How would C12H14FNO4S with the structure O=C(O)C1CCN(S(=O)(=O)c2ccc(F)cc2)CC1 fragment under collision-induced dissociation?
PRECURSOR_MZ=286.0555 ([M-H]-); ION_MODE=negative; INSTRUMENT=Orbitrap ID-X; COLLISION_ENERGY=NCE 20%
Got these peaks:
| m/z | rel. int. |
|---|---|
| 286.055 | 999 |
| 242.065 | 852 |
| 158.992 | 271 |
| 174.003 | 95 |
